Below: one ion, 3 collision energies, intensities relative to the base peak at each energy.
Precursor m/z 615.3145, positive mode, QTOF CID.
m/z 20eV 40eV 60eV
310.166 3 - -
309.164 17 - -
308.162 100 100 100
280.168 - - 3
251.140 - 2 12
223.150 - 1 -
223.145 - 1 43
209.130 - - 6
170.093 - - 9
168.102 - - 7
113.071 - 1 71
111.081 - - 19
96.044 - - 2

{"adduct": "[2M+H]+", "fragments": "308.162 C15H22N3O4+; 251.140 C13H19N2O3+; 113.071 C5H9N2O+; 111.081 C7H11O+", "formula": "C15H21N3O4", "smiles": "CC(C)C1(C)CC(=O)N(Cc2cc(=O)n(C)c(=O)n2C)C1=O"}
